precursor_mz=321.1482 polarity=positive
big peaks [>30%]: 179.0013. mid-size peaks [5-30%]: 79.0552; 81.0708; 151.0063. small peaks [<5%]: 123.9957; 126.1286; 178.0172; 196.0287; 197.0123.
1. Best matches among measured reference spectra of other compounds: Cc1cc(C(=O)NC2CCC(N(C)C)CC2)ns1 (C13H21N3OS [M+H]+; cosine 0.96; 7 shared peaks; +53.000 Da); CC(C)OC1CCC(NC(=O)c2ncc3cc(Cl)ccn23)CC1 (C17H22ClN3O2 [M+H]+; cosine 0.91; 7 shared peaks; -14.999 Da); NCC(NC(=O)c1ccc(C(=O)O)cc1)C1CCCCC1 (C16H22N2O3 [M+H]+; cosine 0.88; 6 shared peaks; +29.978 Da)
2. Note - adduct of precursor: [M+H]+
3. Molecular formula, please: C16H21ClN4O
4. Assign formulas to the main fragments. 196.0287 C8H7ClN3O+; 179.0013 C8H4ClN2O+; 151.0063 C7H4ClN2+; 81.0708 C6H9+; 79.0552 C6H7+
5. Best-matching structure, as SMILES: CN(C)C1CCC(NC(=O)c2ncc3cc(Cl)ccn23)CC1
6. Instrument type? Bruker timsTOF Pro 2
7. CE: 40 eV
8. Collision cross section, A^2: 188.6
